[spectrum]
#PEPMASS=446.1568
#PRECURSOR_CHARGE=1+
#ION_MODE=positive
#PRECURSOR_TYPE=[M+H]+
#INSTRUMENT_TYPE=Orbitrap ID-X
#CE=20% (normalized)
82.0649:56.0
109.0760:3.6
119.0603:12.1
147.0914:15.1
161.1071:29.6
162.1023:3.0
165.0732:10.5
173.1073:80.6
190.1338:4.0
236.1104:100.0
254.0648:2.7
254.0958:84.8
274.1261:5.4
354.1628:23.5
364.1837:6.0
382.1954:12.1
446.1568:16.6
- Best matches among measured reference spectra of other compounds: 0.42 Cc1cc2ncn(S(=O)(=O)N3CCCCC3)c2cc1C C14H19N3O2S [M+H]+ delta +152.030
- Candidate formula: C22H27N3O3S2
- Any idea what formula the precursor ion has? C22H28N3O3S2+
- Peak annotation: 254.0958 C11H16N3O2S+; 236.1104 C13H18NOS+; 173.1073 C11H13N2+
- Assigned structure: CC(C)Sc1ccc(CC(=O)NCCN2c3ccccc3N(C3CC3)S2(=O)=O)cc1
